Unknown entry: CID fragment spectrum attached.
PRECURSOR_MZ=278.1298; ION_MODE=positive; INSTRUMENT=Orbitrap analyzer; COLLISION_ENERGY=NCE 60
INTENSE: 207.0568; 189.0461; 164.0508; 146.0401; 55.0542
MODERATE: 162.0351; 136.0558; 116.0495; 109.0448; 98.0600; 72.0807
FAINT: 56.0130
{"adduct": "[M+H]+", "formula": "C14H16FN3O2", "name": "N-(5-fluoro-1-oxo-1,2,3,4-tetrahydroisoquinolin-6-yl)pyrrolidine-1-carboxamide", "smiles": "O=C1NCCc2c1ccc(NC(=O)N1CCCC1)c2F"}
